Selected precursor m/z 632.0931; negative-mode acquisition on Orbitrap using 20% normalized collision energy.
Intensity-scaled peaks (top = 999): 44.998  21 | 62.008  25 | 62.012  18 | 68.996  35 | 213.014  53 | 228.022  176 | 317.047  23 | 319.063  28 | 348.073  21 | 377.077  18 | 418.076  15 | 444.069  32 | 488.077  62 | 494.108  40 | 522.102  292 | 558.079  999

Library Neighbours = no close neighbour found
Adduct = [M+HCOO]-
Candidate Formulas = C28H16ClF6N5O (+0.2 ppm), C21H18F4N7O7P (+1.3 ppm), C30H16F3N3O7 (+1.5 ppm), C16H21F3N9O8PS (+4.3 ppm); 414 CHNOPSFCl formulas within 5 ppm
Formula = C28H16ClF6N5O
Rdbe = 20
Class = Organic oxygen compounds > Organooxygen compounds > Carbonyl compounds
Name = Tradipitant
Smiles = O=C(c1ccccc1Cl)c1cccnc1-c1nnn(Cc2cc(C(F)(F)F)cc(C(F)(F)F)c2)c1-c1ccncc1
